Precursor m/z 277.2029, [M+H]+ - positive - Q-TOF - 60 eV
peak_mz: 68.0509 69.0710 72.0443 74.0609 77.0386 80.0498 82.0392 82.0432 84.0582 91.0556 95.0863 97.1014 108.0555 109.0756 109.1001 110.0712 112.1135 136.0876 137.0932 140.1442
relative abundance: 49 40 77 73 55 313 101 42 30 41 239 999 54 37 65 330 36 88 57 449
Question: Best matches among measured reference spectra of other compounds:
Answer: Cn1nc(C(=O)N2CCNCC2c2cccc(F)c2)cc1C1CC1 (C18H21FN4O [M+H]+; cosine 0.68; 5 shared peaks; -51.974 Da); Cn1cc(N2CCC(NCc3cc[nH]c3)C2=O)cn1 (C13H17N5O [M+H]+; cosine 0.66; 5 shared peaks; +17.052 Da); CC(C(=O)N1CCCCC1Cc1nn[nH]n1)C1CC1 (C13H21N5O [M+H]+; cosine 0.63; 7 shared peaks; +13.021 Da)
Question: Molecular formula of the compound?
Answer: C15H24N4O
Question: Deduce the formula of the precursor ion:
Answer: C15H25N4O+
Question: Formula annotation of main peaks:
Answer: 140.1442 C9H18N+, 110.0712 C5H8N3+, 97.1014 C7H13+
Question: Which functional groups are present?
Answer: amide
Question: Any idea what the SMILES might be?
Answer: CC(C(=O)NCC1CCCCC1)n1cc(C2CC2)nn1
